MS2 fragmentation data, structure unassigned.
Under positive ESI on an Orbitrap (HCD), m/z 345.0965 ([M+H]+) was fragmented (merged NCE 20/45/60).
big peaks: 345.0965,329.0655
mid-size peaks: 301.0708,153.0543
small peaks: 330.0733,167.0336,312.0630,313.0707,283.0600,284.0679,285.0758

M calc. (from [M+H]+): 345.0965 - 1.0073 = 344.0892 Da
At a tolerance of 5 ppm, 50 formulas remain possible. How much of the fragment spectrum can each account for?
C16H18F2O4S -0.5 ppm, 100%
C18H16O7 -1.1 ppm, 100%
C9H18F2N6O2S2 -2.5 ppm, 100%
C11H16N6O5S -3.1 ppm, 96%
Tie-break: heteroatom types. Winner C18H16O7 (-1.1 ppm, RDBE 11); runner-up C16H18F2O4S needs more element kinds.
Main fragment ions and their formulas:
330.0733 C17H14O7+, loss of a methyl radical (CH3)
329.0655 C17H13O7+, loss of CH4
313.0707 C17H13O6+, loss of methanol (CH4O)
312.0630 C17H12O6+, loss of CH5O
301.0708 C16H13O6+, loss of C2H4O
284.0679 C16H12O5+, loss of C2H5O2
283.0600 C16H11O5+, loss of C2H6O2
167.0336 C8H7O4+, loss of C10H10O3
Compound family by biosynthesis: Shikimates and Phenylpropanoids; Flavonoids; Flavonols
List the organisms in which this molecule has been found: Dasiphora fruticosa
Compound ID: Quercetin 3',4',7-trimethyl ether; molecular formula C18H16O7; SMILES COc1cc(O)c2c(=O)c(O)c(-c3ccc(OC)c(OC)c3)oc2c1
